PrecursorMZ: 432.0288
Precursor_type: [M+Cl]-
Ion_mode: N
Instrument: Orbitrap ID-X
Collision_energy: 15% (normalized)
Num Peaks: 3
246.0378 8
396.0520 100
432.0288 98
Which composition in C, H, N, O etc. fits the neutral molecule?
C18H14F3NO4S
Which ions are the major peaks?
396.0520 C18H13F3NO4S-; 246.0378 C16H8NS-
Detected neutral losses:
ClH (hydrogen chloride) to 396.0520
Give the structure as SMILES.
O=C(NCC(O)c1ccc(-c2cccs2)o1)c1ccc(OC(F)(F)F)cc1
